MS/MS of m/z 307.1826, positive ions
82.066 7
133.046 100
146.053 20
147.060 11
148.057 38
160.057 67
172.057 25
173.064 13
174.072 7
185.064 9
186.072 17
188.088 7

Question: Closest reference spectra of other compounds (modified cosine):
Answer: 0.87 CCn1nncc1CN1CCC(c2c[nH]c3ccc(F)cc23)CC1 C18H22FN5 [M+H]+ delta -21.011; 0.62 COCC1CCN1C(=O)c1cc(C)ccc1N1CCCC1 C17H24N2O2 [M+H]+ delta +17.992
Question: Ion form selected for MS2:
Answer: [M+H]+
Question: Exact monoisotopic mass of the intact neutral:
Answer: 306.1744
Question: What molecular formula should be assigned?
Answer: C17H23FN2O2
Question: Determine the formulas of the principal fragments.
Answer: 186.072 C12H9FN+; 173.064 C11H8FN+; 172.057 C11H7FN+; 160.057 C10H7FN+; 148.057 C9H7FN+; 147.060 C10H8F+; 146.053 C10H7F+; 133.046 C9H6F+
Question: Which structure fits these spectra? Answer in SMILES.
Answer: O(C)C(CN1CCC(c2c[nH]c3cc(F)ccc23)CC1)OC
Question: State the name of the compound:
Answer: 3-[1-(2,2-dimethoxyethyl)piperidin-4-yl]-6-fluoro-1H-indole
Question: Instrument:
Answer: Bruker timsTOF Pro 2
Question: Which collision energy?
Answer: 60 eV
